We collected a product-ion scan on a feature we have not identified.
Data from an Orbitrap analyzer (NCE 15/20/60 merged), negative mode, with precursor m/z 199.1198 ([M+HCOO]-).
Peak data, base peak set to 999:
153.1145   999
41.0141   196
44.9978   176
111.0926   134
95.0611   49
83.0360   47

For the [M+HCOO]- case the neutral comes to 199.1198 - 44.9982 = 154.1216 Da.
Restricting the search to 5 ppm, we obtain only C7H14N4 (deviation -1.6 ppm, RDBE 3).
Main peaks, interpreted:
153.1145 C7H13N4-, loss of formic acid from the adduct (CH2O2)
111.0926 C6H11N2-, loss of C2H4N2O2
95.0611 C5H7N2-, loss of C3H8N2O2
83.0360 C2H3N4-, loss of C6H12O2
41.0141 CHN2-, loss of C7H14N2O2
Which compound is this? Guancydine, C7H14N4, SMILES CC(C)(CC)N=C(N)NC#N.
Chemotaxonomic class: Organic nitrogen compounds > Organonitrogen compounds > Guanidines
